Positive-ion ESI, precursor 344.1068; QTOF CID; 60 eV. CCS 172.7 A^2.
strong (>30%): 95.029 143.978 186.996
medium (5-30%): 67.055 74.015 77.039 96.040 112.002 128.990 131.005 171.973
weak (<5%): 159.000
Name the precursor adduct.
[M+H]+
Anyone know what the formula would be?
C16H19ClFNO4
What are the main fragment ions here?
186.996 C8H5ClFO2+; 171.973 C7H2ClFO2+; 143.978 C6H2ClFO+; 131.005 C6H5ClF+; 95.029 C6H4F+; 77.039 C6H5+; 74.015 C6H2+; 67.055 C5H7+
Notable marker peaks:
77.039 = phenyl
Functional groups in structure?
amide; alcohol; methoxy; benzene ring; aryl fluoride; aryl chloride
Annotated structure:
COc1cc(F)c(C(=O)NC2CC(O)C23CCOCC3)c(Cl)c1
